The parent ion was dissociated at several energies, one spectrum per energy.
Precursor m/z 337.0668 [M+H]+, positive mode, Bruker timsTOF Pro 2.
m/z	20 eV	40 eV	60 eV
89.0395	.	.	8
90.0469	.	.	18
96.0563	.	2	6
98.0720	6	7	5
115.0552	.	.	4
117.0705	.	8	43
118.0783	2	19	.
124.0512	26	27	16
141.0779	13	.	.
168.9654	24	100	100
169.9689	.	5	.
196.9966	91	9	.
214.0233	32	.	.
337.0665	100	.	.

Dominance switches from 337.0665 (C14H18BrN4O+) to 168.9654 (C7H6Br+) across the collision energy range.
1. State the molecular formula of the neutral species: C14H17BrN4O
2. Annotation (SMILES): CC(CNC(=O)Nc1ccn(C)n1)c1ccc(Br)cc1
3. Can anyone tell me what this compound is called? 1-[2-(4-bromophenyl)propyl]-3-(1-methyl-1H-pyrazol-3-yl)urea
